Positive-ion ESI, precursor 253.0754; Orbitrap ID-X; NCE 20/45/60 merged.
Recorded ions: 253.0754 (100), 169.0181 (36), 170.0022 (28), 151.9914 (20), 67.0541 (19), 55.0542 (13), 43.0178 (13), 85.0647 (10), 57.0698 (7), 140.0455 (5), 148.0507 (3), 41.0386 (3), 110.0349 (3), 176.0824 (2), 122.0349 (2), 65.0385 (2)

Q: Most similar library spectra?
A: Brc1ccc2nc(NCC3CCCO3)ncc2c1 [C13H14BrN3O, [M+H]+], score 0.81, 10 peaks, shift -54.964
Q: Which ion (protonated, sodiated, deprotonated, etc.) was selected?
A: [M+H]+
Q: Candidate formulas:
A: C10H12N4O2S (+0.1 ppm), C9H14ClFN2O3 (+1.7 ppm), C7H10F2N4O4 (+4.4 ppm); 10 CHNOPSFCl formulas within 5 ppm
Q: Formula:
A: C10H12N4O2S
Q: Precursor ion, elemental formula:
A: C10H13N4O2S+
Q: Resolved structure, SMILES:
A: O=c1[nH]c(=S)n(CC2CCCO2)c2nc[nH]c12
